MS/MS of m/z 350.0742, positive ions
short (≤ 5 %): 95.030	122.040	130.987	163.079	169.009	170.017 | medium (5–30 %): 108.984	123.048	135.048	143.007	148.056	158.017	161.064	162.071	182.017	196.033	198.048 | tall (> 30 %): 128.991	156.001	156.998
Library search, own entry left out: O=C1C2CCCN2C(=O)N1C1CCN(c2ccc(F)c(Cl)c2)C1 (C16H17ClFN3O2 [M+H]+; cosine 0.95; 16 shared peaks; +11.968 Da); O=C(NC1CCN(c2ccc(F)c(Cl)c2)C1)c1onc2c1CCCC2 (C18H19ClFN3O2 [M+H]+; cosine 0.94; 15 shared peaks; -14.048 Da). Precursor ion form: [M+H]+. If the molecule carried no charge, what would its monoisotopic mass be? 349.0663. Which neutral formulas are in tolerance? C13H17ClFN3O3S (+1.7 ppm), C11H22ClFNO4PS (-3.0 ppm), C14H15F3NO4P (-6.2 ppm), C18H17Cl2NO2 (+9.4 ppm); 109 CHNOPSFCl formulas within 10 ppm. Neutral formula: C13H17ClFN3O3S. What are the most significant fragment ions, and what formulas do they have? 198.048 C10H10ClFN+, 196.033 C10H8ClFN+, 158.017 C7H6ClFN+, 156.001 C7H4ClFN+, 128.991 C6H3ClF+. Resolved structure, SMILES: CNS(=O)(=O)CC(=O)NC1CCN(c2ccc(F)c(Cl)c2)C1. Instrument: Bruker timsTOF Pro 2. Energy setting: 60 eV. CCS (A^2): 178.0.
